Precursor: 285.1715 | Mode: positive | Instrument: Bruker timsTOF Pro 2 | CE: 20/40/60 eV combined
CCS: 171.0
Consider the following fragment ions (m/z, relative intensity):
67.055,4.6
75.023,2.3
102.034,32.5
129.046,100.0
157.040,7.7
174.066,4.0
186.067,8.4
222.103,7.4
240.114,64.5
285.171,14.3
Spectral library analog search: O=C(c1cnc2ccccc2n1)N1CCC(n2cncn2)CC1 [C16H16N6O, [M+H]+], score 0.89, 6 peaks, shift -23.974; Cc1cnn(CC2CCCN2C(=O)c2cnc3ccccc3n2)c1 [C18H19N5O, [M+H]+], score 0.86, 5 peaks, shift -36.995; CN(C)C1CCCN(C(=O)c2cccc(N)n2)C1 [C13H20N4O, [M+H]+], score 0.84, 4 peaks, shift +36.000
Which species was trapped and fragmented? [M+H]+
Formulas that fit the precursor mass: C8H22ClFN8 (+0.8 ppm), C16H20N4O (+1.8 ppm), C13H21FN4O2 (-2.2 ppm), C12H25FO6 (+2.5 ppm), C16H28S2 (+3.5 ppm); 16 CHNOPSFCl formulas within 10 ppm
What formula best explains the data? C16H20N4O
Losses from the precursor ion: C2H7N (dimethylamine or ethylamine) to 240.114
What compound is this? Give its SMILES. CN(C)C(CNC(=O)c1cnc2ccccc2n1)C1CC1
Compound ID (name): N-[2-cyclopropyl-2-(dimethylamino)ethyl]quinoxaline-2-carboxamide
